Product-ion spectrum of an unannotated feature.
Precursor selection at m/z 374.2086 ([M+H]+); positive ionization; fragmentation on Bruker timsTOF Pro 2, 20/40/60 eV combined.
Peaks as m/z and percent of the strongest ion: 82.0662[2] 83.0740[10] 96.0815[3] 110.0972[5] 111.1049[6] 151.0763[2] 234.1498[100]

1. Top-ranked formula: C20H27N3O4
2. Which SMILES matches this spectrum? COc1ccccc1OCCN1CCCCC1c1nnc(C2CCCO2)o1
